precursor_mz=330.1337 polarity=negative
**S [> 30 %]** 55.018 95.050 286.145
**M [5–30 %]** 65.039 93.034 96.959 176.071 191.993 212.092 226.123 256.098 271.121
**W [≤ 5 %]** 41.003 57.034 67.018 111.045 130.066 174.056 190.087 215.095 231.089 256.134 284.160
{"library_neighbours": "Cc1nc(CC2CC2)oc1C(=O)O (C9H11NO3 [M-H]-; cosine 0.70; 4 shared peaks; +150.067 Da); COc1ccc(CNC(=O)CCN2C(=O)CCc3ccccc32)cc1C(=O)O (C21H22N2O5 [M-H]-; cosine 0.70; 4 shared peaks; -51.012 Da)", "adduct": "[M-H]-", "candidate_formulas": "C18H21NO5 (-3.0 ppm), C14H17F4N5 (-3.1 ppm), C11H26NO8P (+4.1 ppm), C22H21NS (+4.5 ppm); 21 CHNOPSFCl formulas within 5 ppm", "formula": "C18H21NO5", "neutral_losses": "CO2 (carbon dioxide) to 286.145", "smiles": "COc1cc2c(cc1OC)CN(C(C)c1ccc(C(=O)O)o1)CC2", "instrument": "Orbitrap ID-X", "collision_energy": "NCE 30"}
